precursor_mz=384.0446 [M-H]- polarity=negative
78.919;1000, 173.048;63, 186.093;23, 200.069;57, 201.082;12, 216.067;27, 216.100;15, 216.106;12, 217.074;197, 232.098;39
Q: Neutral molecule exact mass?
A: 385.0525
Q: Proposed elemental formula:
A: C16H20BrNO5
Q: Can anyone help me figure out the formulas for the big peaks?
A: 232.098 C13H14NO3-, 217.074 C12H11NO3-, 78.919 Br-
Q: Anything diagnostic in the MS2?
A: 78.919 = bromide
Q: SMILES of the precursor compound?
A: CCOc1c(Br)cc(C(=O)N2CCCCC2C(=O)O)cc1OC
Q: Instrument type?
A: Bruker timsTOF Pro 2
Q: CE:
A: 40 eV
Q: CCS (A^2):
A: 182.9
